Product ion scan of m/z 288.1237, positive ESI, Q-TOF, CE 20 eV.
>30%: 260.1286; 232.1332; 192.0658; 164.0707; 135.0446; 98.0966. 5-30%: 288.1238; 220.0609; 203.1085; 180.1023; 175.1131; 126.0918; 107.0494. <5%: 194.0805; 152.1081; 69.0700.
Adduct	[M+H-NH3]+
Formula	C16H20N2O4
Smiles	NC(=O)CN(C(=O)C1COc2ccccc2O1)C1CCCC1
Name	2-[N-cyclopentyl-1-(2,3-dihydro-1,4-benzodioxin-2-yl)formamido]acetamide
